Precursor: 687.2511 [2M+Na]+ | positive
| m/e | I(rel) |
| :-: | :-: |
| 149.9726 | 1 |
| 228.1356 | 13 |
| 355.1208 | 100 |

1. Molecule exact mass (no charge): 332.1307
2. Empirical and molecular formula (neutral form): C16H20N4O2S
3. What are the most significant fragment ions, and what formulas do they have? 228.1356 C13H19NNaO+
4. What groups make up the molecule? methoxy; urea; benzene ring
5. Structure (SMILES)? COc1ccc(C2CCCCCN2C(=O)Nc2nncs2)cc1
6. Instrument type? Bruker timsTOF Pro 2
7. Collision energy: 40 eV
8. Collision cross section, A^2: 266.1
